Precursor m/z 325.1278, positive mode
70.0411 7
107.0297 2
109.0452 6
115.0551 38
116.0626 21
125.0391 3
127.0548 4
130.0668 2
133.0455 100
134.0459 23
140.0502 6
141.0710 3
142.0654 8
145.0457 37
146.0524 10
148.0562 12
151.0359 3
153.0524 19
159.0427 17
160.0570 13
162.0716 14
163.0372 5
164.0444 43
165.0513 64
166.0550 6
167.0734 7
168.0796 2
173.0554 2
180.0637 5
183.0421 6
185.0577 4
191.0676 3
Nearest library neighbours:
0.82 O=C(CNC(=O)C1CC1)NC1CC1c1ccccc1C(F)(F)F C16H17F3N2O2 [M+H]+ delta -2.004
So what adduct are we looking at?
[M+H]+
Which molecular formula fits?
C15H15F3N4O
Identify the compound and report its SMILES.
CC(C(=O)NC1CC1c1ccccc1C(F)(F)F)n1cncn1
Instrument:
Bruker timsTOF Pro 2
CE:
60 eV
Collision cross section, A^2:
176.8
